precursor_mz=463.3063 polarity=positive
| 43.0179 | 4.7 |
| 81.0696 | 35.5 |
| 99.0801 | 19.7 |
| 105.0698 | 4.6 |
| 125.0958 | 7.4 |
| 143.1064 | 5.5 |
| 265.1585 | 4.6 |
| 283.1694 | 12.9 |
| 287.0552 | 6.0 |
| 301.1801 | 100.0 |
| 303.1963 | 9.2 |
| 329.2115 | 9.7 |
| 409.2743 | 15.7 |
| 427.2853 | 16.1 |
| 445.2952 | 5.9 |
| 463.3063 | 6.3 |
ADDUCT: [M+H-H2O]+
NEUTRAL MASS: 480.3087
FORMULA: C27H44O7
CLASS: Lipids and lipid-like molecules > Steroids and steroid derivatives > Bile acids, alcohols and derivatives
NP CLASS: Terpenoids / Steroids
SMILES: C1(O)CC2(C)C(CC1O)C(=O)C=C1C2CCC2(C)C(C(C)(O)C(O)CCC(C)(C)O)CCC12O
NAME: 20-HYDROXYECDYSONE
INSTRUMENT: Orbitrap ID-X, MSn scans merged into one pseudo-MS2
COLLISION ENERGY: NCE 20/30/40/60 merged
